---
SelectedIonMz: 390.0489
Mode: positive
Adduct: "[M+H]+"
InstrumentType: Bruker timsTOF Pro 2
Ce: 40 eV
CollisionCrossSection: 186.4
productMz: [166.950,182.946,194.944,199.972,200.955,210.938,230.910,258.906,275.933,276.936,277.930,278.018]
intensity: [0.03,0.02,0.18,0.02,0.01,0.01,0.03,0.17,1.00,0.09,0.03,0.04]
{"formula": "C14H20BrN3O3S", "smiles": "CNC1CCN(C(=O)c2cc(Br)cc(S(N)(=O)=O)c2C)CC1"}
